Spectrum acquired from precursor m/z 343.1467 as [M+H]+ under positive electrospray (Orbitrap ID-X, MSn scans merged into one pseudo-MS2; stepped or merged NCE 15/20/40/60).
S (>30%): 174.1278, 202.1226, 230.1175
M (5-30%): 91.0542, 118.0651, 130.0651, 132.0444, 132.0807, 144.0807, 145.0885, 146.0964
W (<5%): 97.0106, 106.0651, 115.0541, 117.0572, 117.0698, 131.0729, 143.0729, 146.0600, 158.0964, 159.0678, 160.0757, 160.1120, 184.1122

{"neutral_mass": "342.1402", "formula": "C19H22N2O2S", "name": "2-(2-OXO-2,3,4,5-TETRAHYDRO-1H-1-BENZAZEPIN-1-YL)-N-[(THIOPHEN-2-YL)METHYL]BUTANAMIDE", "smiles": "C(CC)(C(=O)NCc1cccs1)N1C(=O)CCCc2ccccc21"}
